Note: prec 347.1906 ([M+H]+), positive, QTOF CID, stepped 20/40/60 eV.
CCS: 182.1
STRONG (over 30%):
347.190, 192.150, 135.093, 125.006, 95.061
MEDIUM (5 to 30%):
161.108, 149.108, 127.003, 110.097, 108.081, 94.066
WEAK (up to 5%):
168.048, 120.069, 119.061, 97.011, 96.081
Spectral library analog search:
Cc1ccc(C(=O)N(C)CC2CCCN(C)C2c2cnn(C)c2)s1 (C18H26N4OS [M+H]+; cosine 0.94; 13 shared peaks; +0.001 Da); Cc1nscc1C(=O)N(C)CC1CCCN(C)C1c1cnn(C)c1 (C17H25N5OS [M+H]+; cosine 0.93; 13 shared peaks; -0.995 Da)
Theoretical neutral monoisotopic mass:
346.1827
Candidate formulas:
C18H26N4OS (+1.7 ppm), C13H21F3N8 (-2.3 ppm), C10H22F4N8O (-5.6 ppm); 39 CHNOPSFCl formulas within 10 ppm
Formula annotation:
C18H26N4OS
The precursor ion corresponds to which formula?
C18H27N4OS+
Peak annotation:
192.150 C11H18N3+; 135.093 C8H11N2+; 125.006 C6H5OS+; 110.097 C7H12N+; 95.061 C5H7N2+
Structure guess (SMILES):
Cc1ccsc1C(=O)N(C)CC1CCCN(C)C1c1cnn(C)c1
Identified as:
N,3-dimethyl-N-{[(2R,3S)-1-methyl-2-(1-methyl-1H-pyrazol-4-yl)piperidin-3-yl]methyl}thiophene-2-carboxamide
